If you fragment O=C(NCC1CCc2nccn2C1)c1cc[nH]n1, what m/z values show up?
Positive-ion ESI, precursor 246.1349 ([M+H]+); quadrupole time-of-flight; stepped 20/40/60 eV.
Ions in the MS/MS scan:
ms2 <- data.frame(MZ = c(81.045, 82.053, 95.024, 95.061, 119.061, 120.068, 121.076, 133.076, 135.092, 152.119, 178.098, 246.136),
  h = c(7, 4, 36, 4, 8, 6, 11, 4, 19, 19, 6, 100),
  label = c("C4H5N2+", "C4H6N2+", "C4H3N2O+", "C5H7N2+", "C7H7N2+", "C7H8N2+", "C7H9N2+", "C8H9N2+", "C8H11N2+", "C8H14N3+", "C9H12N3O+", "C12H16N5O+"))
